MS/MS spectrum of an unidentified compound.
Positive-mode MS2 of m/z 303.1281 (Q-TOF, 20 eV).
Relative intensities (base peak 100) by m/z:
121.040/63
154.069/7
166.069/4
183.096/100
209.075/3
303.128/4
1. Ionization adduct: [M+H]+
2. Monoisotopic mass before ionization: 302.1201
3. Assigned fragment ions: 209.075 C10H13N2OS+, 183.096 C9H15N2S+, 166.069 C9H12NS+, 154.069 C8H12NS+, 121.040 C6H5N2O+
4. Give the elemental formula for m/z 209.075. C10H13N2OS+
5. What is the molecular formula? C15H18N4OS
6. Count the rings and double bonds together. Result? 9
7. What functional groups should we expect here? urea; pyridine; thiazole
8. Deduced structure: N(C(=O)NCCc1nc2c(s1)CCCC2)c1cccnc1
